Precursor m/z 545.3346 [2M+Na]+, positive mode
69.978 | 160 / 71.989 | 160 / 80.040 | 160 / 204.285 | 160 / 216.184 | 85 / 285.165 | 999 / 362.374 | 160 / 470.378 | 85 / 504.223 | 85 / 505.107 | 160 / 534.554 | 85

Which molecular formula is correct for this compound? C16H23NO2. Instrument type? Bruker timsTOF Pro 2. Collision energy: 40 eV. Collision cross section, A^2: 218.1.
